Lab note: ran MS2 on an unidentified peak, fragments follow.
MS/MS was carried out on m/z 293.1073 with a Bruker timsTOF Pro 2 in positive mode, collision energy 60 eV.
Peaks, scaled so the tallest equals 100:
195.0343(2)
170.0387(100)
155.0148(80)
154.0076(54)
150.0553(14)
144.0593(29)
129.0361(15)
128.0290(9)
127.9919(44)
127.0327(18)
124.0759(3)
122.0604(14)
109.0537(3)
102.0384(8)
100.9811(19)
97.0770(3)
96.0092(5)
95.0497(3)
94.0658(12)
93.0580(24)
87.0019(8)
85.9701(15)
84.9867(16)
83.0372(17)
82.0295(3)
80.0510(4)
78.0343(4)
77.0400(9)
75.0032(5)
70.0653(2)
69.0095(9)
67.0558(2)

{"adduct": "[M+H]+", "formula": "C13H16N4O2S", "smiles": "CC(C)c1nnc(NC(=O)c2coc(CC3CC3)n2)s1", "name": "2-(cyclopropylmethyl)-N-[5-(propan-2-yl)-1,3,4-thiadiazol-2-yl]-1,3-oxazole-4-carboxamide"}
